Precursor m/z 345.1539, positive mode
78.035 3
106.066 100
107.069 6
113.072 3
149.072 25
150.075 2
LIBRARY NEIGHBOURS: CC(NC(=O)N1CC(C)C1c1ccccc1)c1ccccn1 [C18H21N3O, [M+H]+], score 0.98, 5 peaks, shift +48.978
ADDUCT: [M+H]+
CANDIDATE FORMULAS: C16H23F2N2O2P (+0.3 ppm), C11H25ClN4O6 (+1.0 ppm), C15H19F3N4O2 (+1.8 ppm), C15H25ClN4OS (+8.3 ppm); 65 CHNOPSFCl formulas within 10 ppm
FORMULA: C15H19F3N4O2
RDBE: 7
SMILES: c1ccnc(C(C)NC(=O)N2CCN(C(=O)CC(F)(F)F)CC2)c1
NAME: N-[1-(pyridin-2-yl)ethyl]-4-(3,3,3-trifluoropropanoyl)piperazine-1-carboxamide
INSTRUMENT: Bruker timsTOF Pro 2
COLLISION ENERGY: 40 eV
CCS: 167.6
